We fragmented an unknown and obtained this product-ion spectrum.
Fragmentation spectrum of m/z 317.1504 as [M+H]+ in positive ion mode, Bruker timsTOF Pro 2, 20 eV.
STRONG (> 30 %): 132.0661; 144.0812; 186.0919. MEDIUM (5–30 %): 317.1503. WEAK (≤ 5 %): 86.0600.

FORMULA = C17H20N2O4
SMILES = Cc1ccc2[nH]cc(CCC(=O)N3CCOC(C(=O)O)C3)c2c1
